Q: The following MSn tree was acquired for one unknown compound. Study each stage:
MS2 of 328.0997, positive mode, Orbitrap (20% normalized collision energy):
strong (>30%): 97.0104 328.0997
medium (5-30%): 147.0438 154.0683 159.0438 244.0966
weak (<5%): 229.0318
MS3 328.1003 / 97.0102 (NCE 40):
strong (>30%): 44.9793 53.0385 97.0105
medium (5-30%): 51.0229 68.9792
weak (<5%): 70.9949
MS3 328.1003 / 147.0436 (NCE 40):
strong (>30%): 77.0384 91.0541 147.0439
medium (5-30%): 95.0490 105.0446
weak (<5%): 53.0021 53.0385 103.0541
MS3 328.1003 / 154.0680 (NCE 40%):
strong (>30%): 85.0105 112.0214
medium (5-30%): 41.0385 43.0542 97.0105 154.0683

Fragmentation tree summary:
C18H18NO3S+, minus C13H13NO3 gives C5H5S+
C18H18NO3S+, minus C9H11NOS gives C9H7O2+
C18H18NO3S+, minus C10H6O3 gives C8H12NS+
Q: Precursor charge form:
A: [M+H]+
Q: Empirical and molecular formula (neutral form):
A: C18H17NO3S
Q: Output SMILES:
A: CCCN(Cc1ccsc1)C(=O)c1cc(=O)c2ccccc2o1
